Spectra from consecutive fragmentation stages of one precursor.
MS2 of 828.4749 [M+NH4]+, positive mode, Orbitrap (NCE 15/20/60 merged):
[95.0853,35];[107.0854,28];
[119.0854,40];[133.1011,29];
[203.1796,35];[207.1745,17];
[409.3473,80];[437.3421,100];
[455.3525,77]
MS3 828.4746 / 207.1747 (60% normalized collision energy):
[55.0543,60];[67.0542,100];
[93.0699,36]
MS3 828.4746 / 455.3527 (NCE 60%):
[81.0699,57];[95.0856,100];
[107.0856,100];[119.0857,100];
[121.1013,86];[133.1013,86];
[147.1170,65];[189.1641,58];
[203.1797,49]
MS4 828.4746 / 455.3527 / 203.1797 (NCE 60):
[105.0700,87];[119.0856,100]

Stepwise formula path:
C42H70NO15+, minus C28H47NO14 gives C14H23O+
C42H70NO15+, minus C12H23NO12 gives C30H47O3+, minus C15H24O3 gives C15H23+
So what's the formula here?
C42H66O15
Likely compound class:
Terpene glycosides
2D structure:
CC1(C)CCC2(C(=O)OC3OC(CO)C(O)C(O)C3O)CCC3(C)C(=CCC4C5(C)CC(O)C(OC6OC(C(=O)O)C(O)C(O)C6O)C(C)(C)C5CCC43C)C2C1
Known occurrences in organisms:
Galium rivale
